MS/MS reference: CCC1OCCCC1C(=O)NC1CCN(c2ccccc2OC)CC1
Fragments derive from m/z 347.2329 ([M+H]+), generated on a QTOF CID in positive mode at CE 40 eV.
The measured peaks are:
        mass  abundance %
     113.097           14
     121.053            4
     136.077           27
     140.108            4
     162.092           16
     174.093            5
     175.100            5
     188.108            5
     190.124          100
     207.151            6
     224.166           12
     347.235            9
